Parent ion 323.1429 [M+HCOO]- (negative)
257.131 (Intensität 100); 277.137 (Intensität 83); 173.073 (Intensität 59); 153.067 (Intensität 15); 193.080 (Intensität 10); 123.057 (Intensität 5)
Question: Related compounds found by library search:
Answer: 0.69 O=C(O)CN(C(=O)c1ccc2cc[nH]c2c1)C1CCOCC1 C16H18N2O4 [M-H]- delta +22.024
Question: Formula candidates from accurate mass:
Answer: C13H24FO3P (0.0 ppm), C12H20F2N2O3 (+1.8 ppm), C13H27O2PS (-8.1 ppm); 15 CHNOPSFCl formulas within 10 ppm
Question: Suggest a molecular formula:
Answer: C12H20F2N2O3
Question: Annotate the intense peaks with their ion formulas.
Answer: 277.137 C12H19F2N2O3-, 257.131 C12H18FN2O3-, 193.080 C7H11F2N2O2-, 173.073 C7H10FN2O2-, 153.067 C7H9N2O2-
Question: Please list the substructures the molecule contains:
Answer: amide, alcohol, tertiary amine, morpholine
Question: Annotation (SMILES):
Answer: FC(F)CN1CCOCC1C(=O)NC1CC(C)(O)C1
Question: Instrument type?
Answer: Bruker timsTOF Pro 2
Question: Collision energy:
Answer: 20 eV
Question: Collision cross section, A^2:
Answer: 170.2
